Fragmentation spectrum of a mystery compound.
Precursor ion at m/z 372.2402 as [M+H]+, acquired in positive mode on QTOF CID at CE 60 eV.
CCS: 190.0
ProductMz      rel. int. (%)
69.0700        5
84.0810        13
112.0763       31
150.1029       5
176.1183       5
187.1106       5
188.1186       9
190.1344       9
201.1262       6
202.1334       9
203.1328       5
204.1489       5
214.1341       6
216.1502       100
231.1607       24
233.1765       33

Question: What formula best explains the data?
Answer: C20H29N5O2
Question: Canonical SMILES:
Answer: CC1(C(=O)N2CCC(c3nccc(N4CCCC4)n3)CC2)CCC(=O)NC1
